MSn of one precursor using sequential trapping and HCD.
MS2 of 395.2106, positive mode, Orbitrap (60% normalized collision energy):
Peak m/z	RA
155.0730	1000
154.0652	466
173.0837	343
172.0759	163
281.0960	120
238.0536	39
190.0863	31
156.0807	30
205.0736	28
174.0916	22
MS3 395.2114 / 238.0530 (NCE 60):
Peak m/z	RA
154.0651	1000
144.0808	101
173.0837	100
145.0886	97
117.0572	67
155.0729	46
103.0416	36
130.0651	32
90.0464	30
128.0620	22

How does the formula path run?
C19H31N4O3S+, minus C8H19N3 gives C11H12NO3S+
Selected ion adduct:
[M+H]+
Assigned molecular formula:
C19H30N4O3S
Structure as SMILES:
O=C(c1cc(S(=O)(=O)N(C)C)ccc1N1CCCC1)N1CCCC(NC)C1
